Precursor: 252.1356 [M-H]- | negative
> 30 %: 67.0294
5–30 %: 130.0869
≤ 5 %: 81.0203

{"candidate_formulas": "C12H19N3O3 (+0.9 ppm), C9H20FN3O4 (-3.6 ppm), C10H24NO4P (-5.6 ppm); 9 CHNOPSFCl formulas within 10 ppm", "formula": "C12H19N3O3", "smiles": "CCC(C)C(NC(=O)CCn1ccnc1)C(=O)O", "instrument": "Bruker timsTOF Pro 2", "collision_energy": "60 eV", "ccs": "178.2"}
